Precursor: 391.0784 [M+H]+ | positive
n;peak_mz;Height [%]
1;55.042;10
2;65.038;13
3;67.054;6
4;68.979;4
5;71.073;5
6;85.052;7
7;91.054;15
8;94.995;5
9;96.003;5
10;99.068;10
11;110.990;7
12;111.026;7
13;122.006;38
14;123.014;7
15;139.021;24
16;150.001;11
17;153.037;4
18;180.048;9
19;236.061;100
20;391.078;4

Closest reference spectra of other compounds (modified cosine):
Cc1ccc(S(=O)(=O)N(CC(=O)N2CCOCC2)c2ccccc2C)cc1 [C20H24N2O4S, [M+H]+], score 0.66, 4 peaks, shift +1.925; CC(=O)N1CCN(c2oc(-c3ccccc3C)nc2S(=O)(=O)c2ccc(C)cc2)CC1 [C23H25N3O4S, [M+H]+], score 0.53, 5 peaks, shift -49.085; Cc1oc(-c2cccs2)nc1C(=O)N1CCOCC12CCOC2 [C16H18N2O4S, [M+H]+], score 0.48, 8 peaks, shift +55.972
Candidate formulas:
C14H6F4N10 (-0.5 ppm), C18H18N2O4S2 (+0.8 ppm), C10H17ClF6N4OS (-1.2 ppm), C8H16F5N4O6P (-4.2 ppm), C11H15FN8O3S2 (+4.8 ppm); 102 CHNOPSFCl formulas within 5 ppm
What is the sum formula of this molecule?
C18H18N2O4S2
Q: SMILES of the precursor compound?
Cc1ccc(S(=O)(=O)c2nc(-c3cccs3)oc2N2CCOCC2)cc1
MS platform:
Orbitrap ID-X, MSn scans merged into one pseudo-MS2
Collision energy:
merged NCE 15/20/40/60
